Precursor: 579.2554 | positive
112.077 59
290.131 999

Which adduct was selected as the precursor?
[2M+H]+
Proposed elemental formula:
C15H16FN3O2
Substructure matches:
lactam, benzene ring, aryl fluoride
Proposed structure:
Cc1ccc(-c2noc(C3CC(C)CC(=O)N3)n2)c(F)c1
Which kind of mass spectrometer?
Bruker timsTOF Pro 2
Which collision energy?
20 eV
CCS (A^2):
229.7
